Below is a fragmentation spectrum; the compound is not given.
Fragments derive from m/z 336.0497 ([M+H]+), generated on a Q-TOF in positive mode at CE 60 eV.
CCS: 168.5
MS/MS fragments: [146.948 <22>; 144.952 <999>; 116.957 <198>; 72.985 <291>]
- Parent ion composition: C13H19ClNO3S2+
- Which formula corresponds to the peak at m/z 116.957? C4H2ClS+
- Single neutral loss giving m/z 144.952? C8H17NO2S
- Assigned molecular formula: C13H18ClNO3S2
- Double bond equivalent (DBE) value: 5
- Best-matching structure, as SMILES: CN(C(=O)c1ccc(Cl)s1)C1CCCCC1S(C)(=O)=O
- Compound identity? 5-chloro-N-(2-methanesulfonylcyclohexyl)-N-methylthiophene-2-carboxamide
